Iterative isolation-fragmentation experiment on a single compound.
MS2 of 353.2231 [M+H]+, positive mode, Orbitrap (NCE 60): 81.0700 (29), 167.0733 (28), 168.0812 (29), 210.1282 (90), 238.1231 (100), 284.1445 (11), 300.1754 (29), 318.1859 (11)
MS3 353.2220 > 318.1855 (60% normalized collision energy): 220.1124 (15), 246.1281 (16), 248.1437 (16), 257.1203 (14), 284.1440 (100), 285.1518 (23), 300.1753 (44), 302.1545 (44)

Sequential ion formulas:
C22H29N2O2+ -(H5NO)-> C22H24NO+
FORMULA: C22H28N2O2
SMILES: NC(=O)c1cc(-c2ccc(C(C)C)cc2)ccc1NC1CCC(O)CC1
NAME: Grp94 Inhibitor-1
